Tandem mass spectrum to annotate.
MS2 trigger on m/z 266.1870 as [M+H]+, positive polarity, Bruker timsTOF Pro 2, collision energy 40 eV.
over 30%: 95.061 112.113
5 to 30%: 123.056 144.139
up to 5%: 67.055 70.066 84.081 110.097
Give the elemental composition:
C14H23N3O2
What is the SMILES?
COCC1CCCCN(C(=O)Cc2cc(C)[nH]n2)C1
Which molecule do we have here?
1-[3-(methoxymethyl)azepan-1-yl]-2-(5-methyl-1H-pyrazol-3-yl)ethan-1-one
